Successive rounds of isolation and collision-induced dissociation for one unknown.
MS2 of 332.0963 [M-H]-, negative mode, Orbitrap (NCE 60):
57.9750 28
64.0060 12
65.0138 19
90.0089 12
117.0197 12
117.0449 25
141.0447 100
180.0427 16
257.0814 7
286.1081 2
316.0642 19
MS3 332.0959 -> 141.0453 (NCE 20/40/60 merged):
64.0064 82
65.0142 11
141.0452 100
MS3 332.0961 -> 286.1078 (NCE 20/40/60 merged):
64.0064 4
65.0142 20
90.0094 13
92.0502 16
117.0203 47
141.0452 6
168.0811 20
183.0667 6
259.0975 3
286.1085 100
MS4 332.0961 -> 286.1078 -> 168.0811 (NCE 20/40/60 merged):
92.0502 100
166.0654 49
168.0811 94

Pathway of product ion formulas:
C18H14N5S- -(CH2S)-> C17H12N5-
Q: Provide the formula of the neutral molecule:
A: C18H15N5S
Q: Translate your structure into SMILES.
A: CSc1nc(Nc2ccccc2)c2cnn(-c3ccccc3)c2n1
